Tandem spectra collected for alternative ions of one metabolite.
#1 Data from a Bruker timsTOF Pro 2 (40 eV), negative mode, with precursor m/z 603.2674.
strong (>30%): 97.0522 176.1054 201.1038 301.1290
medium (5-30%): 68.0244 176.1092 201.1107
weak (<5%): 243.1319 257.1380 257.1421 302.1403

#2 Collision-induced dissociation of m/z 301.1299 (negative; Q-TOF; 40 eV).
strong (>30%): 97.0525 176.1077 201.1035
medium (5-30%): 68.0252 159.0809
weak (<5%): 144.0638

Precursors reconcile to 302.1373 from 603.2674 as [2M-H]-; 302.1372 from 301.1299 as [M-H]-.
FORMULA: C15H18N4O3
FRAGMENTS: from the [M-H]- precursor, 176.1077 C11H14NO-; 159.0809 C11H11O-; 97.0525 C3H5N4-; 68.0252 C2H2N3-
SMILES: OC(=O)Cn1cnc(NC(=O)CC(C)(C)c2ccccc2)n1
